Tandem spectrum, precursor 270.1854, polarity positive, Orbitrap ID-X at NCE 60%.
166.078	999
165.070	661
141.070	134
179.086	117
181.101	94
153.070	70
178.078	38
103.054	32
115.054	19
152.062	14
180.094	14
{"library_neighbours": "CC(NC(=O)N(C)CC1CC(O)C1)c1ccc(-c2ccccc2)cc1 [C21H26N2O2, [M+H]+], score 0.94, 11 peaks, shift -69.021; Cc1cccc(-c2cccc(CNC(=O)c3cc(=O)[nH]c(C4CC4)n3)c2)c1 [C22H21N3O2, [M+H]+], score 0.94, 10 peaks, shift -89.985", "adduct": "[M+H]+", "neutral_mass": "269.1780", "formula": "C18H23NO", "name": "Lopac-O-3752", "smiles": "Cc1ccccc1C(OCCN(C)C)c1ccccc1"}
